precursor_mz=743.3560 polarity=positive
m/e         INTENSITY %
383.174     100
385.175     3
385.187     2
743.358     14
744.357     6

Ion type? [2M+Na]+
So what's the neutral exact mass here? 360.1838
Predicted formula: C23H24N2O2
Instrument: Bruker timsTOF Pro 2
CE: 20 eV
CCS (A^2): 274.8
